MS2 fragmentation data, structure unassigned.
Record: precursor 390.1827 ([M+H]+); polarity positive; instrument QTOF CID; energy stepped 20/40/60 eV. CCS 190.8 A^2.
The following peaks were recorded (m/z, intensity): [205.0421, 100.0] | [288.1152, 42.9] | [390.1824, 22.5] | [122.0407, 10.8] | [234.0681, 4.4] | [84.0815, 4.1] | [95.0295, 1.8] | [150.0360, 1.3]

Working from [M+H]+: M = 390.1827 - 1.0073 = 389.1754 Da.
Of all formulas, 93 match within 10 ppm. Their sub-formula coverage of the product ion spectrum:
C20H24FN3O4 +0.9 ppm, 100%
C13H24FN9O2S -0.9 ppm, 100%
C17H25F2N3O5 -2.1 ppm, 100%
C14H25FN7O3P +3.5 ppm, 100%
Tie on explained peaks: C20H24FN3O4 vs C17H25F2N3O5. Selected C20H24FN3O4 at +0.9 ppm, RDBE 10.
Consistent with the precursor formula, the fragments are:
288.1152 C15H15FN3O2+, loss of C5H10O2
234.0681 C11H9FN3O2+, loss of C9H16O2
205.0421 C10H6FN2O2+, loss of C10H19NO2
84.0815 C5H10N+, loss of C15H15FN2O4; tetrahydropyridinium (piperidine type)
Here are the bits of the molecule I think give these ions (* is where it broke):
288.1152 *C1CCN(C(=O)c2nn(-c3ccccc3F)cc2O)CC1
205.0421 *C(=O)c1nn(-c2ccccc2F)cc1O
84.0815 *C1CCN(*)CC1
Match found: C20H24FN3O4 / C1(COC2CCN(C(=O)c3nn(-c4ccccc4F)cc3O)CC2)CCCO1
